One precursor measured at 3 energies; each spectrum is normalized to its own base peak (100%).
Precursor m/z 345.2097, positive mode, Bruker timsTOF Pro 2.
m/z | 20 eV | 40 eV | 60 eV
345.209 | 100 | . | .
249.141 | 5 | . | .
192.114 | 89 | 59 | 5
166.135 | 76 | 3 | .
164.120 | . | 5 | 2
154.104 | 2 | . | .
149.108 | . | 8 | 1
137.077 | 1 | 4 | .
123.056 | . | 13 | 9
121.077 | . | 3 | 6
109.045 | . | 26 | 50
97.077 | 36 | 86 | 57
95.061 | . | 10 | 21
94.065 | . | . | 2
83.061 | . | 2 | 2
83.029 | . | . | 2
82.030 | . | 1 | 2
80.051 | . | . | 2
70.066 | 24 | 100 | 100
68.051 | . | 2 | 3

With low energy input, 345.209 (C19H26FN4O+) is the prominent product ion; with high energy input, 70.066 (C4H8N+) is.
ADDUCT: [M+H]+
FORMULA: C19H25FN4O
SMILES: CC(Cc1ccccc1F)NC(=O)N1CCCC1Cc1ccnn1C
